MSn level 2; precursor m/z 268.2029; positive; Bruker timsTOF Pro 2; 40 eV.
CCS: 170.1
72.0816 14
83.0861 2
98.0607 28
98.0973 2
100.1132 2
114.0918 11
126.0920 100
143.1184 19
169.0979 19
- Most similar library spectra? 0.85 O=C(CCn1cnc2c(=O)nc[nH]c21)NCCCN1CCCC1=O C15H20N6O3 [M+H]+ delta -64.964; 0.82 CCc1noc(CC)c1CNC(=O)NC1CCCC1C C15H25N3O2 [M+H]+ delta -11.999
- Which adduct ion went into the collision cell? [M+H]+
- Monoisotopic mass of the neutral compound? 267.1947
- What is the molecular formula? C14H25N3O2
- Which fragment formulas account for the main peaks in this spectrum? 169.0979 C8H13N2O2+; 143.1184 C7H15N2O+; 126.0920 C7H12NO+; 98.0607 C5H8NO+; 72.0816 C4H10N+
- SMILES: O=C(NCCC(=O)N1CCCC1)NC1CCCCC1
